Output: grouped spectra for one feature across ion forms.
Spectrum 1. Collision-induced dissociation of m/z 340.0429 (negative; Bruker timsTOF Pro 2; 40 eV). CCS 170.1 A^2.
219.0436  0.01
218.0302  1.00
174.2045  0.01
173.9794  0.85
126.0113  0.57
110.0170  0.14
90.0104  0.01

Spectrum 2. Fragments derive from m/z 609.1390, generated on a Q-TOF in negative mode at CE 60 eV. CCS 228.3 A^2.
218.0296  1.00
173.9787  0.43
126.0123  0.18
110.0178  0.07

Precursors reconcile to 305.0735 from 340.0429 as [M+Cl]-, 305.0731 from 609.1390 as [2M-H]-.
1. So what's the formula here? C12H16FNO5S
2. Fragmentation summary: from the [M+Cl]- precursor, 218.0302 C8H9FNO3S-
3. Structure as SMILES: CN(C)S(=O)(=O)c1ccc(OCCCC(=O)O)c(F)c1
4. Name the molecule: 4-[4-(dimethylsulfamoyl)-2-fluorophenoxy]butanoic acid
